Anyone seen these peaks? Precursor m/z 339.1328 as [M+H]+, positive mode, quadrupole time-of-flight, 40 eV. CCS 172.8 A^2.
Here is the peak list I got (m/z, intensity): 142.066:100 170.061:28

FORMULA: C17H17F3N2O2
PRECURSOR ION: C17H18F3N2O2+
SMILES: O=C(Cc1cccc2cccnc12)N1CCC(O)(C(F)(F)F)CC1
